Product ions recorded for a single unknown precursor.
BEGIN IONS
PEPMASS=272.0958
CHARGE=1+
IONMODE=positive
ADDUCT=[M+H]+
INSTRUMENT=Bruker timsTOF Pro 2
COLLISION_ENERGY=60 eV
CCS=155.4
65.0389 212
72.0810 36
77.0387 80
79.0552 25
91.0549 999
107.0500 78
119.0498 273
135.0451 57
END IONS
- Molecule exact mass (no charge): 271.0878
- Assignment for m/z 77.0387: C6H5+
- Which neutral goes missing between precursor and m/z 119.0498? C4H11NO3S
- Top-ranked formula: C12H17NO4S
- DBE: 5
- What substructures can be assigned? alcohol; sulfonamide; benzene ring
- Which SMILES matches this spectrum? CCN(CCO)S(=O)(=O)c1ccc2c(c1)CCO2
